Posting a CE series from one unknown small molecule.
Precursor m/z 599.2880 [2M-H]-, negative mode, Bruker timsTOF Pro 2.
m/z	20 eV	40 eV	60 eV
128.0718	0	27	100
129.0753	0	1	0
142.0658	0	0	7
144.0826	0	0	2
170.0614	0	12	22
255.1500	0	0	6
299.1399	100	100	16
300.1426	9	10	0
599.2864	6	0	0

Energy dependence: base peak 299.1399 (C17H19N2O3-) at low CE -> 128.0718 (C6H10NO2-) at high CE.
Note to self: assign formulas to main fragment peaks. 299.1399 C17H19N2O3-, 170.0614 C11H8NO-, 128.0718 C6H10NO2-
Which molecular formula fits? C17H20N2O3
Annotated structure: Cc1cccc2[nH]cc(CC(=O)N3CCC(C(=O)O)CC3)c12
